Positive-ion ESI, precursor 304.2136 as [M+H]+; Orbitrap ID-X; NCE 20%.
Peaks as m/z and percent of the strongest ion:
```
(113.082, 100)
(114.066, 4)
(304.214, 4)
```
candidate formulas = C16H25N5O (+1.4 ppm), C13H26FN5O2 (-2.4 ppm), C16H33NS2 (+2.9 ppm), C14H30N3O2P (-4.1 ppm), C15H30ClN3O (-4.7 ppm)
formula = C16H25N5O
fragments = 113.082 C4H9N4+
groups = urea
smiles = Cn1cnc(CNC(=O)NCC2C3CC4CC(C3)CC2C4)n1
